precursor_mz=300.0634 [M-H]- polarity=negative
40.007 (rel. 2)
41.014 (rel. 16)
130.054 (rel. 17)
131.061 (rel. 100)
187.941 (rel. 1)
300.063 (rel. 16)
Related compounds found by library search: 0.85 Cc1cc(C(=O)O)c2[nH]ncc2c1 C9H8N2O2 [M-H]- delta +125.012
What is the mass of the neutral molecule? 301.0707
Based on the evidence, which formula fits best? C15H15N3S2
Compound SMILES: c1(C)nc(C)sc1-c1csc(Nc2ccc(C)cc2)n1
Instrument: Orbitrap ID-X, MSn scans merged into one pseudo-MS2
Which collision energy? stepped or merged NCE 20/40/45/60
